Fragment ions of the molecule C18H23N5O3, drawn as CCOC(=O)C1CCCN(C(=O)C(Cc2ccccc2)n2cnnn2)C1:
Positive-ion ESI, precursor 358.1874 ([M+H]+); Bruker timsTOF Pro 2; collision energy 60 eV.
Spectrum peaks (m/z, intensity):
# s [>30%]
84.0811 [C5H10N+]	103.0547 [C8H7+]	128.0498 [C9H6N+]
# m [5-30%]
67.0546 [C5H7+]	77.0390 [C6H5+]	82.0655 [C5H8N+]	91.0544 [C7H7+]	101.0386 [C8H5+]	105.0701 [C8H9+]	109.0762	110.0601 [C6H8NO+]	112.1126 [C7H14N+]	115.0549 [C9H7+]	120.0809 [C8H10N+]	128.0697 [C6H10NO2+]	131.0495 [C9H7O+]	145.0762
